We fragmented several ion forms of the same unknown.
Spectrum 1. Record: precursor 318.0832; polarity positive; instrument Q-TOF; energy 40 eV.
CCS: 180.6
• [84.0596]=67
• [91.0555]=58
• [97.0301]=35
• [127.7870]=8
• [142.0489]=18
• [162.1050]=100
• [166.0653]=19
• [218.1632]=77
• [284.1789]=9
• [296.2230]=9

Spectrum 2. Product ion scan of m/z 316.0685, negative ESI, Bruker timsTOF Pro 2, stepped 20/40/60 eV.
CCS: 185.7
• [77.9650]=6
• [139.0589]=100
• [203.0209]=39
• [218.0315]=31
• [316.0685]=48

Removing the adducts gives 317.0759 from 318.0832 as [M+H]+, 317.0758 from 316.0685 as [M-H]-.
1. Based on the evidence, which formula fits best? C13H19NO4S2
2. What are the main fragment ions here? from the [M+H]+ precursor, 97.0301 C5H5O2+
3. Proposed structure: C=CCC(NS(=O)(=O)c1ccc(C(C)(C)C)s1)C(=O)O
